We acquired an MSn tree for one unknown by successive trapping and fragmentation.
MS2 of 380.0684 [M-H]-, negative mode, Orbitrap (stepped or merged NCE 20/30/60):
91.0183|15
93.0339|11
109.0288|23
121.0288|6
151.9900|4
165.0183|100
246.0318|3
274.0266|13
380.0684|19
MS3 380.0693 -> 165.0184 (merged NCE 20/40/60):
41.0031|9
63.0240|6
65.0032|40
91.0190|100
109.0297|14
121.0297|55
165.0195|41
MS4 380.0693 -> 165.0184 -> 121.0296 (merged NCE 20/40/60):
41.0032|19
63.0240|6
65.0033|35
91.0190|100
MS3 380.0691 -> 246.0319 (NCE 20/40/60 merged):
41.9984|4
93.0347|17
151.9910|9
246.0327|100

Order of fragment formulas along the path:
C21H15ClNO4- -(C8H6O2)-> C13H9ClNO2-
Suggest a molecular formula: C21H16ClNO4. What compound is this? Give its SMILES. O=C(Nc1ccc(Cl)cc1C(O)c1ccccc1)c1ccc2c(c1)OCO2.
